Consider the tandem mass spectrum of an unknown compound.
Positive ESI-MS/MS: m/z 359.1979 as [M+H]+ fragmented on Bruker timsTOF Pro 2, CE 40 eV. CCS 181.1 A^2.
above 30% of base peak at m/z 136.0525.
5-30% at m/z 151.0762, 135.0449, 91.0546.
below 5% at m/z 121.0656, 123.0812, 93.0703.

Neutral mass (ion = [M+H]+): 359.1979 - 1.0073 = 358.1906 Da.
Entry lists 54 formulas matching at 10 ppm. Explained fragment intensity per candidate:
C17H27FN2O5 +0.6 ppm, 100%
C18H31O5P -0.8 ppm, 100%
C20H26N2O4 +3.8 ppm, 100%
C25H26O2 -7.4 ppm, 100%
No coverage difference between C20H26N2O4 and C25H26O2 was observed; formula = C20H26N2O4 (+3.8 ppm, RDBE 9).
Explained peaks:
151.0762 C9H11O2+, loss of C11H16N2O2
136.0525 C8H8O2+, loss of C12H19N2O2
135.0449 C8H7O2+, loss of C12H20N2O2
91.0546 C7H7+, loss of C13H20N2O4; benzyl/tropylium
We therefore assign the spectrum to COc1cccc(CN2CC(OC)CC2COc2cccnc2)c1OC, a compound of formula C20H26N2O4.
